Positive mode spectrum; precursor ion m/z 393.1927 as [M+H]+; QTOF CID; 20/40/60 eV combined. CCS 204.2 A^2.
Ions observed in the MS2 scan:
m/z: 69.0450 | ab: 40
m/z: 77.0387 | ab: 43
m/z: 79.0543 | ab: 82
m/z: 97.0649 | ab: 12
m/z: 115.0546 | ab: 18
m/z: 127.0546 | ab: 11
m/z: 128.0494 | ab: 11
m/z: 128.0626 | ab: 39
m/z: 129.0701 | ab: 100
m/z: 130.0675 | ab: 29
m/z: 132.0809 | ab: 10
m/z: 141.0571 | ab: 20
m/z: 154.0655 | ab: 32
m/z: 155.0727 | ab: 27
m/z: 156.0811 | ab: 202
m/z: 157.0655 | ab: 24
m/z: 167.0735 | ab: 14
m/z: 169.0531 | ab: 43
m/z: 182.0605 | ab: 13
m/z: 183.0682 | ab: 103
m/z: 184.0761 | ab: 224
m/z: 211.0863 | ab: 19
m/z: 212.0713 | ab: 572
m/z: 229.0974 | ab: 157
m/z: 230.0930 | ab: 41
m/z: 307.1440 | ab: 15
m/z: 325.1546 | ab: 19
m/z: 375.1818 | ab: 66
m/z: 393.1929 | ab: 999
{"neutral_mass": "392.1848", "fragments": "375.1818 C22H23N4O2+; 229.0974 C13H13N2O2+; 212.0713 C13H10NO2+; 184.0761 C12H10NO+; 156.0811 C11H10N+; 79.0543 C6H7+; 77.0387 C6H5+; 69.0450 C3H5N2+", "formula": "C22H24N4O3", "smiles": "Cc1ccc(C(=O)NC2CC(Cn3cccn3)CC2O)cc1Oc1ccncc1"}
